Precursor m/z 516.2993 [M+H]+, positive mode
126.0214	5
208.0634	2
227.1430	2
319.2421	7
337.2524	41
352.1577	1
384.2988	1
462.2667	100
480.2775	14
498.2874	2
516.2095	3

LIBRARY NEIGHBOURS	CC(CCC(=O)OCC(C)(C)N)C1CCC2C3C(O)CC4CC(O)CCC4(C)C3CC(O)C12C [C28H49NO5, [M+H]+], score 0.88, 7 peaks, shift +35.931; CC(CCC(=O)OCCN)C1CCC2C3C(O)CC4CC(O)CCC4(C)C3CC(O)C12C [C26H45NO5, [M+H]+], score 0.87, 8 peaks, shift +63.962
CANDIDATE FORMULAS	C26H45NO7S (+0.7 ppm), C26H43ClFN3O4 (-1.1 ppm), C18H43FN9O3PS (-2.1 ppm), C29H42ClF4N (-4.2 ppm), C17H42N9O7P (-4.8 ppm); 70 CHNOPSFCl formulas within 5 ppm
FORMULA	C26H45NO7S
FRAGMENTS	480.2775 C26H42NO5S+, 462.2667 C26H40NO4S+, 337.2524 C24H33O+, 126.0214 C2H8NO3S+
SMILES	CC(CCC(=O)NCCS(=O)(=O)O)C1CCC2C3C(O)CC4CC(O)CCC4(C)C3CC(O)C12C
NAME	Taurocholic acid
MAIN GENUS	Homo
INSTRUMENT	Orbitrap ID-X
COLLISION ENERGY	20% (normalized)
